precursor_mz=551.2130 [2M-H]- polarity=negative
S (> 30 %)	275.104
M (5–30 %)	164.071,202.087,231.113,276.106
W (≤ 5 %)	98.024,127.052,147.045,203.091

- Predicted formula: C14H16N2O4
- Annotate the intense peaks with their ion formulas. 275.104 C14H15N2O4-, 231.113 C13H15N2O2-, 202.087 C12H12NO2-
- Deduced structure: O=C1CC(C(=O)NC(Cc2ccccc2)C(=O)O)CN1
- Instrument: Bruker timsTOF Pro 2
- CE: stepped 20/40/60 eV
- Collision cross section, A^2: 223.8
